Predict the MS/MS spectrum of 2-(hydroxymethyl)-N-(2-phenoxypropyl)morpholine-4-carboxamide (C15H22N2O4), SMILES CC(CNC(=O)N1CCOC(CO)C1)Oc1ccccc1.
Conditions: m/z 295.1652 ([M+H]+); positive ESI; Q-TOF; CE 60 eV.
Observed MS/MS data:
70.029 | 100 / 70.066 | 32 / 80.050 | 15 / 82.066 | 28 / 86.061 | 25 /
88.040 | 39 / 95.049 | 15 / 100.076 | 53
CCS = 169.4
